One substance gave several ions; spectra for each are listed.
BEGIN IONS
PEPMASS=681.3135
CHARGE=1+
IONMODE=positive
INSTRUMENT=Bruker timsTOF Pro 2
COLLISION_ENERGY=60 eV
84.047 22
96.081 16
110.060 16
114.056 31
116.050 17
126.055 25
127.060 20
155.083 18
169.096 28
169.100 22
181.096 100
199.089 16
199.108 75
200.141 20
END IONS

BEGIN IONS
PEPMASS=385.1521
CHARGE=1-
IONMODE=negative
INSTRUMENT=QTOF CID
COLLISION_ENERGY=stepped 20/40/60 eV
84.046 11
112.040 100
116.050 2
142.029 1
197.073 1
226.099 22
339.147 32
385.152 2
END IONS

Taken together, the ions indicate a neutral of 340.1531 from 681.3135 as [2M+H]+; 340.1539 from 385.1521 as [M+HCOO]-.
Question: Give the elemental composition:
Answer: C18H20N4O3
Question: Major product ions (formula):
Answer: from the [M+HCOO]- precursor, 339.147 C18H19N4O3-, 226.099 C13H12N3O-, 112.040 C5H6NO2-, 84.046 C4H6NO-
Question: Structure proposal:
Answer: CNC(=O)C1CC(=O)N(C2CN(C(=O)Cc3cccc(C#N)c3)C2)C1
